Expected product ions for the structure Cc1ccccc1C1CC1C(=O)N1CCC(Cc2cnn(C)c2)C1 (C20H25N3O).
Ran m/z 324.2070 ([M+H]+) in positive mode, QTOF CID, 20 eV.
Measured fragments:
Ion m/z	Relative intensity	ion
324.2075	100	C20H26N3O+
166.1348	73	C9H16N3+
159.0813	32	C11H11O+
192.1138	14	C10H14N3O+
131.0863	4	C10H11+
141.0708	2	C11H9+
Ion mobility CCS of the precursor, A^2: 178.1
